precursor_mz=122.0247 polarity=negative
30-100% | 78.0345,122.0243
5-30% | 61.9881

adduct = [M-H]-
formula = C6H5NO2
fragments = 78.0345 C5H4N-
rdbe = 5
class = Organoheterocyclic compounds > Pyridines and derivatives > Pyridinecarboxylic acids and derivatives
np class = Alkaloids; Nicotinic acid alkaloids; Pyridine alkaloids
smiles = O=C(O)c1ccncc1
name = Isonicotinic acid
main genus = Arabidopsis
instrument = Orbitrap ID-X
collision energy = 30% (normalized)
